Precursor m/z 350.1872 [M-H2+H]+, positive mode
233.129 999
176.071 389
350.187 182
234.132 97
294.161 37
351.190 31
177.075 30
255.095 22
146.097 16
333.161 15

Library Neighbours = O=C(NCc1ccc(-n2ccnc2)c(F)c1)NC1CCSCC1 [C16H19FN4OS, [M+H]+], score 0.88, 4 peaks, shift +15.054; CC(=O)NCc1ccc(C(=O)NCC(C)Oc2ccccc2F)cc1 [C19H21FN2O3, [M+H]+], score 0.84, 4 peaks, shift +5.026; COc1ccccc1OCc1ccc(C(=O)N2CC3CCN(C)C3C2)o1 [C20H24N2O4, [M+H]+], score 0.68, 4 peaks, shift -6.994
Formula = C21H25N3O2
Fragments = 294.161 C18H20N3O+, 233.129 C13H17N2O2+, 176.071 C10H10NO2+
Groups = amide, aniline nitrogen, benzene ring
Smiles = CCC(=O)Nc1cccc(C(=O)NCC(C)N2CCc3ccccc32)c1
Instrument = Bruker timsTOF Pro 2
Collision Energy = 20 eV
Ccs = 183.4
